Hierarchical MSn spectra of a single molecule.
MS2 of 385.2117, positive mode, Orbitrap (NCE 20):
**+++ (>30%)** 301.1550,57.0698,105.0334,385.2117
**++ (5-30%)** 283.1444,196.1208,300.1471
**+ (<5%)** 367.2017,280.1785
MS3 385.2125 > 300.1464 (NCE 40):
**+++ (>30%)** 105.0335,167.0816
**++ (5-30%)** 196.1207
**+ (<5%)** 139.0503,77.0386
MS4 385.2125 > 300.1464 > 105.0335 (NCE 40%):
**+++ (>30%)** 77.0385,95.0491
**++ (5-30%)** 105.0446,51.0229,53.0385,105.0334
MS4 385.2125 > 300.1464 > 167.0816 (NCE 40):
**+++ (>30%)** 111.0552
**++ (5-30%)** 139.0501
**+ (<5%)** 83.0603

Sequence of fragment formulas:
C22H29N2O4+ -(C5H9O)-> C17H20N2O3+ -(C10H15N2O2)-> C7H5O+
Precursor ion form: [M+H]+. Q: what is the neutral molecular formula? C22H28N2O4. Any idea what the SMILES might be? CCOc1cc(NC(=O)C(C)(C)C)c(OCC)cc1NC(=O)c1ccccc1.
